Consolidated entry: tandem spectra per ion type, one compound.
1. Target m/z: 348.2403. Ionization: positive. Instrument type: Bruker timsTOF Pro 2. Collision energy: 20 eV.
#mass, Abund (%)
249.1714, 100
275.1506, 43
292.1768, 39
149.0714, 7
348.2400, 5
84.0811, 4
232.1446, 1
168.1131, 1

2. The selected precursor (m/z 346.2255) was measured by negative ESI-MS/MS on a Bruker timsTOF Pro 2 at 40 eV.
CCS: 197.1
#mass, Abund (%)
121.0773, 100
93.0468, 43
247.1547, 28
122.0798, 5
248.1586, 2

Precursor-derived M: 347.2330 from 348.2403 as [M+H]+, 347.2328 from 346.2255 as [M-H]-.
Top-ranked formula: C18H29N5O2. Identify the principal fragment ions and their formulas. from the [M-H]- precursor, 247.1547 C13H19N4O-; 121.0773 C7H9N2-; 93.0468 C5H5N2-. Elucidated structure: CC(C)c1ncncc1C(=O)NC1CCN(C(=O)NC(C)(C)C)CC1.
